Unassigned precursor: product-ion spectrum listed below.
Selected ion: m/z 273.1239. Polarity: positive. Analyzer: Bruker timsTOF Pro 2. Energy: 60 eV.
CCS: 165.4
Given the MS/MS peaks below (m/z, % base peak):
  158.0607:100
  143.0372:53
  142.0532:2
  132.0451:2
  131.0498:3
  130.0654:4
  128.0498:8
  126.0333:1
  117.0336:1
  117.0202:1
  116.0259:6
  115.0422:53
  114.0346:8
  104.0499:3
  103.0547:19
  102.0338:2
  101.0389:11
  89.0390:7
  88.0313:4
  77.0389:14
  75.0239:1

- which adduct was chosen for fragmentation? [M+H]+
- Major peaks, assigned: 158.0607 C10H8NO+; 143.0372 C9H5NO+; 128.0498 C9H6N+; 115.0422 C8H5N+; 77.0389 C6H5+
- Formula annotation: C15H16N2O3
- Compute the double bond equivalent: 9
- Any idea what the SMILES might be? COc1ccc2nc(C(=O)NC3CC(O)C3)ccc2c1
- Name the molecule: 6-methoxy-N-[(1s,3s)-3-hydroxycyclobutyl]quinoline-2-carboxamide
